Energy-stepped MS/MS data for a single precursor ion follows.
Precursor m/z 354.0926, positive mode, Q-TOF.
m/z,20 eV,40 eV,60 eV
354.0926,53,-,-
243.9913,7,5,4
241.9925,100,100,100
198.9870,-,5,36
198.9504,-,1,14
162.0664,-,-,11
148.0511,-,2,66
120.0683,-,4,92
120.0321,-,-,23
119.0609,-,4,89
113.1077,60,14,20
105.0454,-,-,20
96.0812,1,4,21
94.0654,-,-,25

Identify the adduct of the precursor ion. [M+H]+. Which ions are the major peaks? 241.9925 C8H9BrN3O+; 198.9870 C7H8BrN2+; 198.9504 C6H4BrN2O+; 162.0664 C8H8N3O+; 120.0683 C7H8N2+; 119.0609 C7H7N2+; 113.1077 C6H13N2+; 105.0454 C6H5N2+. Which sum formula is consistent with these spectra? C14H20BrN5O. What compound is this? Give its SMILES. CN(C)c1cc(NC(=O)N2CC3CCC2CN3)ncc1Br.
